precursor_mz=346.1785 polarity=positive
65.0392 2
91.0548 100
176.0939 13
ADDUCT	[M+H]+
FORMULA	C19H19N7
GROUPS	benzene ring, imidazole
SMILES	c1cn(Cc2ccc(CNc3ccc4nnc(C5CC5)n4n3)cc2)cn1
INSTRUMENT	Bruker timsTOF Pro 2
COLLISION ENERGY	60 eV
CCS	187.7
